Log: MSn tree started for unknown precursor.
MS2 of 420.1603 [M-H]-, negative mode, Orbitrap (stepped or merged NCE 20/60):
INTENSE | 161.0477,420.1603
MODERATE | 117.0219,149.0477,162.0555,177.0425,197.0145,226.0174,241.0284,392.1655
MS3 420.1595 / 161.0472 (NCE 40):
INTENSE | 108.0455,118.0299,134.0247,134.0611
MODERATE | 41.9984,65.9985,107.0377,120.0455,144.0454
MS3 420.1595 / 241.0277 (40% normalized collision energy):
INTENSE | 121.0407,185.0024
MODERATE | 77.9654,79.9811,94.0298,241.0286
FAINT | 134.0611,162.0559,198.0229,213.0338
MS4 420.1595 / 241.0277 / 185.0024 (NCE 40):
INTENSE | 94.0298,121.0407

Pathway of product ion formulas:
C20H26N3O5S-, minus C11H19N2O3S gives C9H7NO2-
C20H26N3O5S-, minus C11H17NO gives C9H9N2O4S-, minus C3H4O gives C6H5N2O3S-
- What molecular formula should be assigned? C20H27N3O5S
- SMILES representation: CC1Oc2ccc(S(=O)(=O)N3CCC(C(=O)NC4CCCC4)CC3)cc2NC1=O
